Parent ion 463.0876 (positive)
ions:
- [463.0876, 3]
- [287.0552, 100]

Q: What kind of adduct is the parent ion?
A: [M+H]+
Q: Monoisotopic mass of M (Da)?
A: 462.0798
Q: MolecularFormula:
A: C21H18O12
Q: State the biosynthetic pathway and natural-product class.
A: Shikimates and Phenylpropanoids; Flavonoids; Flavones
Q: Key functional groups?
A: carboxylic acid, phenol, alcohol, glycoside, benzene ring
Q: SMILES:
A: C(=O)(O)C1OC(Oc2cc(O)c3c(=O)cc(-c4ccc(O)c(O)c4)oc3c2)C(O)C(O)C1O
Q: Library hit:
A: Luteolin-7-glucuronide
Q: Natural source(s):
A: Cynara cardunculus, Sonchus arvensis, Tanacetum parthenium, Origanum vulgare and others
Q: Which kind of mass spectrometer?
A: Orbitrap ID-X
Q: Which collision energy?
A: NCE 20
